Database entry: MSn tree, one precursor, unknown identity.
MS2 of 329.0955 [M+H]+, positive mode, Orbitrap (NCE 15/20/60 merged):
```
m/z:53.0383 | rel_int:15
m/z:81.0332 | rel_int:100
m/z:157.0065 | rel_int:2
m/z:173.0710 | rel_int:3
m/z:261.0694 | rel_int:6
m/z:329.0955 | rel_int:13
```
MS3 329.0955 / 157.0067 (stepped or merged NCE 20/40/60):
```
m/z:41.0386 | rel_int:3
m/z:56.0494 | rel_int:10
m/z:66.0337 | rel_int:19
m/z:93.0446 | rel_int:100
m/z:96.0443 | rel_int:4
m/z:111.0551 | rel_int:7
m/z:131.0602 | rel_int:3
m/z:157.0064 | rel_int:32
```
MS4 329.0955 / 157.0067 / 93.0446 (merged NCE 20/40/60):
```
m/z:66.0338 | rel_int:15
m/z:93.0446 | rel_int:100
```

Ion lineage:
C17H17N2O3S+, minus C12H12O gives C5H5N2O2S+, minus O2S gives C5H5N2+
- Formula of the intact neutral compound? C17H16N2O3S
- Candidate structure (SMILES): Cc1ccc(S(=O)(=O)N(Cc2ccco2)c2ccccn2)cc1
